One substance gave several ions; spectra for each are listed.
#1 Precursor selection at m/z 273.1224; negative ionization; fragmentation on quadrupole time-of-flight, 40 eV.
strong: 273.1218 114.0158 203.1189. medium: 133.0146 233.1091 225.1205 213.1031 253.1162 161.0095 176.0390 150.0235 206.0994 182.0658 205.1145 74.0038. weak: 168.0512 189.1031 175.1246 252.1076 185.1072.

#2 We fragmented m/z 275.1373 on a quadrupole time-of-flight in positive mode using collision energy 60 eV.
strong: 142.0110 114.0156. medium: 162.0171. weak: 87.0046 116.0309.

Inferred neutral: 274.1297 from 273.1224 as [M-H]-; 274.1300 from 275.1373 as [M+H]+
{"formula": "C13H17F3N2O", "fragments": "from the [M-H]- precursor, 233.1091 C13H14FN2O-; 225.1205 C12H15F2N2-; 203.1189 C12H15N2O-; 133.0146 C5H2F3N-; 114.0158 C5H2F2N-", "smiles": "CC1CCCCN(C(=O)c2c[nH]c(C(F)(F)F)c2)C1"}
